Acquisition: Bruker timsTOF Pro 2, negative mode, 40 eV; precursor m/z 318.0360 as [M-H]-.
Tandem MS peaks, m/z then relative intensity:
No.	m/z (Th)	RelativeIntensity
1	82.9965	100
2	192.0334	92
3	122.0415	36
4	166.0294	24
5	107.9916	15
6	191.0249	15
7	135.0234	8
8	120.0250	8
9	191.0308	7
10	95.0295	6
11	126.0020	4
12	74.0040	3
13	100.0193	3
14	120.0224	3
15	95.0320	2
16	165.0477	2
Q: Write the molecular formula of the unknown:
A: C14H10FN3O3S
Q: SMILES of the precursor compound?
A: NC(=O)C(c1ccc(F)cc1)n1nc(-c2cccs2)oc1=O
